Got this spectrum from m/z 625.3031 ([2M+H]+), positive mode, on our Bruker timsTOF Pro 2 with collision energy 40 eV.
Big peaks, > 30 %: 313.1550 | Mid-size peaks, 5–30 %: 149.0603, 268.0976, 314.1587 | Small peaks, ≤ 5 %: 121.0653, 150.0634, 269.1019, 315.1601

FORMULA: C18H20N2O3
FRAGMENTS: 313.1550 C18H21N2O3+, 268.0976 C16H14NO3+, 149.0603 C9H9O2+
RDBE: 10
GROUPS: amide, benzene ring
SMILES: CCOc1ccccc1C(=O)Nc1ccc(C(=O)N(C)C)cc1
